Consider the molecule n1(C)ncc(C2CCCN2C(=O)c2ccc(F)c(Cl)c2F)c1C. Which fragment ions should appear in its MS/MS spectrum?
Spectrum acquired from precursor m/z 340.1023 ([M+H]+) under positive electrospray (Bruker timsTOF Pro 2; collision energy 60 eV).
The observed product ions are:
| m/z | rel. int. |
|---|---|
| 174.9761 | 100 |
| 146.9814 | 54 |
| 174.9881 | 17 |
| 96.9845 | 7 |
| 109.0765 | 5 |
| 112.0122 | 4 |
| 133.0766 | 3 |
Ion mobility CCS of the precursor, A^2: 177.7
